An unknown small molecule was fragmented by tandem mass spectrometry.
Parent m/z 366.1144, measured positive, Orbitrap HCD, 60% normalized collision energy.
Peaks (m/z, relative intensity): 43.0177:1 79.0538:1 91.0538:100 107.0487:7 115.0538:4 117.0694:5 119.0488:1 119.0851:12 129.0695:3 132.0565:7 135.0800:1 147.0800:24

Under [M+H-H2O]+, neutral M equals 366.1144 + 17.0033 = 383.1177 Da.
Taking C21H21NO4S from the 62 candidates at 5 ppm (-3.8 ppm error, RDBE 12).
Main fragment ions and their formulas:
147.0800 C10H11O+, loss of C11H9NO2S
132.0565 C9H8O+, loss of C12H12NO2S
119.0851 C9H11+, loss of C12H9NO3S
107.0487 C7H7O+, loss of C14H13NO2S
91.0538 C7H7+, loss of C14H13NO3S
Cleavage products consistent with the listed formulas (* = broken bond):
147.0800 *C1(c2ccccc2OC)CC1
132.0565 *Oc1ccccc1C1(*)CC1
119.0851 *c1ccccc1C1(*)CC1
107.0487 *c1ccccc1OC
The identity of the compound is COc1ccccc1C1(C(=O)NCC(O)(c2ccoc2)c2cccs2)CC1, formula C21H21NO4S.
